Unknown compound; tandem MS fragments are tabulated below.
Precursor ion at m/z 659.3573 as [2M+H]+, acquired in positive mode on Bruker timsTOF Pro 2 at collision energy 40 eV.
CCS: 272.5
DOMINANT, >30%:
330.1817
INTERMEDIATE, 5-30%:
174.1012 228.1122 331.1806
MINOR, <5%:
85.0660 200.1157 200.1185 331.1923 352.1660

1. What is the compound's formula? C18H23N3O3
2. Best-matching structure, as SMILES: O1CCCC1COC(C)C(=O)Nc1cc(-c2ccccc2C)n[nH]1
